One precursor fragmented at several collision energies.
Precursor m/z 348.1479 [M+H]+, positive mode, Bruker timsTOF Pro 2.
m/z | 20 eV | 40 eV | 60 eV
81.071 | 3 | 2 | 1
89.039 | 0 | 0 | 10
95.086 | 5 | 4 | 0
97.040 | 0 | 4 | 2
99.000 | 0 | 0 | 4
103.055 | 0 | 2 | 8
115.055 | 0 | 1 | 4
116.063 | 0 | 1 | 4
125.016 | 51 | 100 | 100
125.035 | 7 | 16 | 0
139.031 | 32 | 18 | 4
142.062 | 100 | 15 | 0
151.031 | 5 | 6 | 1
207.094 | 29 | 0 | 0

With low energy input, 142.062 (C5H8N3O2+) is the prominent product ion; with high energy input, 125.016 (C7H6Cl+) is.
- What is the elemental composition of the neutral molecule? C18H22ClN3O2
- Propose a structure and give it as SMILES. Cc1nnc(CC(=O)NC(c2cccc(Cl)c2)C2CCCCC2)o1
